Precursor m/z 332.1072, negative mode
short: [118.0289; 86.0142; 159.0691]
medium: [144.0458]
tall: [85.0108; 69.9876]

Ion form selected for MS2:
[M-H]-
Candidate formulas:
C16H19N3O3S (-0.7 ppm), C10H20N7O2PS (+2.4 ppm), C13H17F2N3O5 (+2.5 ppm), C10H25Cl2N5OS (-3.6 ppm), C10H17FN7O3P (+9.1 ppm); 67 CHNOPSFCl formulas within 10 ppm
Neutral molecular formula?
C16H19N3O3S
Functional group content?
amide, benzene ring
Best-matching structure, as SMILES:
CCc1nnsc1C(=O)Nc1cccc(OCC2CCCO2)c1
Which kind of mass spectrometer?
Bruker timsTOF Pro 2
Energy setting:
60 eV
Collision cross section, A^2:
194.9
